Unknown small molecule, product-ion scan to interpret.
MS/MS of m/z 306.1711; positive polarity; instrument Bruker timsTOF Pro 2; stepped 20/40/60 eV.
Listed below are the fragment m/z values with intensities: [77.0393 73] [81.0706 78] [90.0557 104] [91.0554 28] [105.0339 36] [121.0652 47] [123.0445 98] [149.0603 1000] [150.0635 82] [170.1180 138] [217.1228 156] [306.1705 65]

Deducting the [M+H]+ adduct from the precursor gives 306.1711 - 1.0073 = 305.1638 Da.
Formula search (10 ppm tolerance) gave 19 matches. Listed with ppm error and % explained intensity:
C17H23NO4 +3.7 ppm, 84%
C11H24N5O3P +7.0 ppm, 32%
C13H25FN3O2P -9.9 ppm, 34%
Looks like C17H23NO4 is the answer: fragments fit, +3.7 ppm, RDBE 7.
Candidate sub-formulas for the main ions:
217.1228 C14H17O2+, loss of C3H7NO2
170.1180 C9H16NO2+, loss of C8H8O2
149.0603 C9H9O2+, loss of C8H15NO2
123.0445 C7H7O2+, loss of C10H17NO2
121.0652 C8H9O+, loss of C9H15NO3
105.0339 C7H5O+, loss of C10H19NO3
90.0557 C3H8NO2+, loss of C14H16O2
81.0706 C6H9+, loss of C11H15NO4
77.0393 C6H5+, loss of C11H19NO4; phenyl
Each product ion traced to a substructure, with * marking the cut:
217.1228 *CC1(c2ccc3c(c2)OCCO3)CCCC1
170.1180 *C1(CNC(=O)COC)CCCC1
90.0557 *NC(=O)COC
81.0706 *CC1(*)CCCC1
Solution: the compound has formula C17H23NO4 and SMILES COCC(=O)NCC1(c2ccc3c(c2)OCCO3)CCCC1.
